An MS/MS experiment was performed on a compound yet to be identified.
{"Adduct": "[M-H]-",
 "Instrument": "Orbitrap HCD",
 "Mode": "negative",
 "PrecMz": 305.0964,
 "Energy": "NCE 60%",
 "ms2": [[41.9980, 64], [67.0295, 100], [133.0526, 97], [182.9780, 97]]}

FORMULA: C15H18N2O3S
SMILES: COc1cccc(C(CNC(=O)Nc2cccs2)OC)c1
